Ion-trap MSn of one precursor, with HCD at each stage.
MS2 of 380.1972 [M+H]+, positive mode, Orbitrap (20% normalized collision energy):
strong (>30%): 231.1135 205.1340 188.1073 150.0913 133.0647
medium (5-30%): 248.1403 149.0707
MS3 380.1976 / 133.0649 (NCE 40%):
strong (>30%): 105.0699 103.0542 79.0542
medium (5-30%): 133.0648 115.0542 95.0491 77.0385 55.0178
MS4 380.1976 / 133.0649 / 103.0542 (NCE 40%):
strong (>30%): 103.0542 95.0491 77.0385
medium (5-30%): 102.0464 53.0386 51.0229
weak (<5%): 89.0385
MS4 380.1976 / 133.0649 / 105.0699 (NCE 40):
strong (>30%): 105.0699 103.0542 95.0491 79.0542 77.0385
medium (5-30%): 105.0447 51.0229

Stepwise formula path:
C22H26N3O3+, minus C13H17N3O2 gives C9H9O+, minus CH2O gives C8H7+
C22H26N3O3+, minus C13H17N3O2 gives C9H9O+, minus CO gives C8H9+
Question: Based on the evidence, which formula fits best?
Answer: C22H25N3O3
Question: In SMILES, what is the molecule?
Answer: O=C(NCc1cccc(NC(=O)C2CCC2)c1)NC1c2ccccc2CC1O
